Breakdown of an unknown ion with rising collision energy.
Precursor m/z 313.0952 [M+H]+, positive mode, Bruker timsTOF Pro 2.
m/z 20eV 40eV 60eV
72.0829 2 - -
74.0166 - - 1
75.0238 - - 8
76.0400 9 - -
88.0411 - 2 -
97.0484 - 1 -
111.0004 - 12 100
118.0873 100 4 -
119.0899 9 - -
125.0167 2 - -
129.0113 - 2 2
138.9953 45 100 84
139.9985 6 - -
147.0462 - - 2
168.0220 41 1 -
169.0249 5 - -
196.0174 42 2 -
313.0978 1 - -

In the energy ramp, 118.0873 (C5H12NO2+) starts as the base peak and 111.0004 (C6H4Cl+) ends as it.
1. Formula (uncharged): C14H17ClN2O4
2. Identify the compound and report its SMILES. CC(C)N(CC(=O)O)C(=O)CNC(=O)c1cccc(Cl)c1
